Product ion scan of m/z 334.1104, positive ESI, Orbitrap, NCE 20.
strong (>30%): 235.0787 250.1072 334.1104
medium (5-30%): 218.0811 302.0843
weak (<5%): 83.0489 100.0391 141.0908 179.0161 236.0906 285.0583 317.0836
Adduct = [M+H]+
Neutral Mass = 333.1035
Formula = C17H19NO4S
Precursor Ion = C17H20NO4S+
Neutral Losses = CH4O (methanol) to 302.0843
Rdbe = 9
Smiles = COC(=O)C1=C(N)OC2=C(C(=O)CC(C)(C)C2)C1c1cccs1
